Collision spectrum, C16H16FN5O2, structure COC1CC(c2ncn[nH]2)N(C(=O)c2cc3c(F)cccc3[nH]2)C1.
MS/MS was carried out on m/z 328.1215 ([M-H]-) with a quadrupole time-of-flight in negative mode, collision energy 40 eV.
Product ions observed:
intense [30-100%]	134.041; 177.047
moderate [5-30%]	106.041; 108.056; 135.068; 159.037; 167.094
faint [0-5%]	114.035; 118.041; 133.033; 150.067; 189.047; 227.064; 253.089
